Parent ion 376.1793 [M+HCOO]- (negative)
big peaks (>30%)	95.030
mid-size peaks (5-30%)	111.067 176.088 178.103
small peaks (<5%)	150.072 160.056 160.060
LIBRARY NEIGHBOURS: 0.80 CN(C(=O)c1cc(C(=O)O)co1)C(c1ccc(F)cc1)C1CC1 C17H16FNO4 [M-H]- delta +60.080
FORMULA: C17H22FN5O
RDBE: 9
SMILES: CC(C)c1nnnn1CC(=O)N(C)C(c1ccc(F)cc1)C1CC1
INSTRUMENT: Bruker timsTOF Pro 2
COLLISION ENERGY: 40 eV
CCS: 199.2
